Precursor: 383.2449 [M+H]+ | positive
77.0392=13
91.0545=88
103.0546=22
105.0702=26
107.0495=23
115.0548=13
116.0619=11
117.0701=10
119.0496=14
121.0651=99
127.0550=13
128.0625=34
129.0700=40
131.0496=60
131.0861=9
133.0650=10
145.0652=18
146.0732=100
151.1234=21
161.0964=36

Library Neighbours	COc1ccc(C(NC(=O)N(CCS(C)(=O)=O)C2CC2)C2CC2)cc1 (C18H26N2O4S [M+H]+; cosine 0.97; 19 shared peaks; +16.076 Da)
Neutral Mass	382.2369
Formula	C22H30N4O2
Fragments	146.0732 C8H8N3+; 131.0496 C9H7O+; 129.0700 C10H9+; 121.0651 C8H9O+; 91.0545 C7H7+
Smiles	O=C(NC(c1ccc(OC)cc1)C1CC1)N1CCc2c(nc(C(C)C)n2C)C1
Instrument	Bruker timsTOF Pro 2
Collision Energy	60 eV
Ccs	193.3
